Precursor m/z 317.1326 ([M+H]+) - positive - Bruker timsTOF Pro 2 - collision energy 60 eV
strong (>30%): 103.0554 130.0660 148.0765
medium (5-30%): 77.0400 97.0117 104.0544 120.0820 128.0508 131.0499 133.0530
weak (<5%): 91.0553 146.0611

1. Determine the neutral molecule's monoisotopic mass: 316.1245
2. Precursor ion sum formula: C17H21N2O2S+
3. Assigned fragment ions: 148.0765 C9H10NO+; 133.0530 C8H7NO+; 131.0499 C9H7O+; 130.0660 C9H8N+; 120.0820 C8H10N+
4. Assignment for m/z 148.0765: C9H10NO+
5. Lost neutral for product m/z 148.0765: C8H11NOS
6. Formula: C17H20N2O2S
7. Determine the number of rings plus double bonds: 9
8. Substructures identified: amide, pyridine, thiophene
9. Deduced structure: O=C(CCCc1cccs1)NC1CCCc2[nH]c(=O)ccc21
10. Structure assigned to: N-(2-oxo-1,2,5,6,7,8-hexahydroquinolin-5-yl)-4-(thiophen-2-yl)butanamide
